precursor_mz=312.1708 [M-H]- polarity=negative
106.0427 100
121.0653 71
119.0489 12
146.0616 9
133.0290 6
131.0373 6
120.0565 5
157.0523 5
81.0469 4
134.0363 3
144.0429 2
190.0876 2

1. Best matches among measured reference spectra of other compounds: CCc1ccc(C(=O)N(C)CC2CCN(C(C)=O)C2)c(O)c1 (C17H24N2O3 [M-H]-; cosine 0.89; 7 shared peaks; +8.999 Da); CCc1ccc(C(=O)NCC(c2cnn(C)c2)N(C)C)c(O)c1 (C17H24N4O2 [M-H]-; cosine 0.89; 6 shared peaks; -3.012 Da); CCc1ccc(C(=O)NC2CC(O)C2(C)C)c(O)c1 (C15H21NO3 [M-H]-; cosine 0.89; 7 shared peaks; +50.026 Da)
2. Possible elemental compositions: C18H23N3O2 (-3.0 ppm), C11H28N3O5P (+4.5 ppm), C10H24FN5O5 (+6.2 ppm); 24 CHNOPSFCl formulas within 10 ppm
3. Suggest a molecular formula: C18H23N3O2
4. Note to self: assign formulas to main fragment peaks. 146.0616 C9H8NO-, 121.0653 C8H9O-, 119.0489 C8H7O-
5. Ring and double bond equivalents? 9
6. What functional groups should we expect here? amide; phenol; benzene ring; piperidine; pyrazole
7. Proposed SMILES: CCc1ccc(C(=O)N2CCC(c3ccnn3C)CC2)c(O)c1
8. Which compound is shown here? 5-ethyl-2-[4-(1-methyl-1H-pyrazol-5-yl)piperidine-1-carbonyl]phenol
9. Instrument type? Bruker timsTOF Pro 2
10. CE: 60 eV
11. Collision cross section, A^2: 181.3
